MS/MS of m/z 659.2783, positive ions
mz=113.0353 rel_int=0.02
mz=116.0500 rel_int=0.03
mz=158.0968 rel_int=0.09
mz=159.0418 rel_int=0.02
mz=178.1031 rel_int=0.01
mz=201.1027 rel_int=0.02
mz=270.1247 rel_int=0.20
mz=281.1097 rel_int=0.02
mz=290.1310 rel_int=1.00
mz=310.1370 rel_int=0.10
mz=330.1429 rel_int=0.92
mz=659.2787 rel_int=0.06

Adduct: [2M+H]+
Formula: C15H18F3N3O2
Fragments: 330.1429 C15H19F3N3O2+; 158.0968 C11H12N+
Smiles: c1c(C(F)(F)F)cccc1C(C)(C)CNC(=O)C1CNC(=O)N1
Instrument: Bruker timsTOF Pro 2
Collision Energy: 20/40/60 eV combined
Ccs: 239.5
